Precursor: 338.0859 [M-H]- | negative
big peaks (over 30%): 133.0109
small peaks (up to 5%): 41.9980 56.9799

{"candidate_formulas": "C11H19ClFN5O2S (-0.1 ppm), C19H17NO3S (+0.8 ppm), C20H10FN5 (+3.4 ppm); 37 CHNOPSFCl formulas within 5 ppm", "formula": "C19H17NO3S", "smiles": "CCCOC(=O)c1ccc(NC(=O)c2csc3ccccc23)cc1", "instrument": "Orbitrap ID-X", "collision_energy": "NCE 60%"}
